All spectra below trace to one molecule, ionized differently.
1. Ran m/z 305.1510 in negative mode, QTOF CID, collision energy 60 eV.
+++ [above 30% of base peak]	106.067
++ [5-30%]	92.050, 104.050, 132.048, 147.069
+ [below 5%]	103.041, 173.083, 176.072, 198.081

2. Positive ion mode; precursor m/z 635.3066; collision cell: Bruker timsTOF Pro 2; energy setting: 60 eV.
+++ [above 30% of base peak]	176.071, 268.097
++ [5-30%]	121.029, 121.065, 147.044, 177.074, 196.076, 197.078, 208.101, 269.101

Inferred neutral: 306.1583 from 305.1510 as [M-H]-; 306.1587 from 635.3066 as [2M+Na]+
formula	C16H22N2O4
fragments	from the [2M+Na]+ precursor, 176.071 C10H10NO2+; 147.044 C9H7O2+; 121.065 C8H9O+; 121.029 C7H5O2+
smiles	C(C)CCC(NC(=O)c1cc(NC(C)=O)ccc1C)C(=O)O
